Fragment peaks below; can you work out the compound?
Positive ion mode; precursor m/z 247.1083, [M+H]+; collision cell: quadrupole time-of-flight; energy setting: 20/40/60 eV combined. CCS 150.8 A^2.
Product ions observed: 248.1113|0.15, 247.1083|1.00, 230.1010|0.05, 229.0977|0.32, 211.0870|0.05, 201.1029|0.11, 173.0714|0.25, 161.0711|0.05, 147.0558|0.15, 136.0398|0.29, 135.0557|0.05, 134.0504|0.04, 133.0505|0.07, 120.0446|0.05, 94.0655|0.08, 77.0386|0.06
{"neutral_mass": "246.1004", "precursor_ion": "C13H15N2O3+", "fragments": "229.0977 C13H13N2O2+; 211.0870 C13H11N2O+; 201.1029 C12H13N2O+; 173.0714 C10H9N2O+; 147.0558 C8H7N2O+; 135.0557 C7H7N2O+; 94.0655 C6H8N+; 77.0386 C6H5+", "neutral_losses": "H2O (water) to 229.0977; H4O2 (two waters) to 211.0870; CH2O2 (formic acid (or H2O + CO)) to 201.1029; C3H6O2 (C3H6O2 (methyl acetate or propionic acid)) to 173.0714", "diagnostic_ions": "77.0386 = phenyl", "formula": "C13H14N2O3", "rdbe": "8", "groups": "carboxylic acid; aniline nitrogen; benzene ring; piperidine", "name": "1-(1,3-benzoxazol-2-yl)piperidine-3-carboxylic acid", "smiles": "O=C(O)C1CCCN(c2nc3ccccc3o2)C1"}
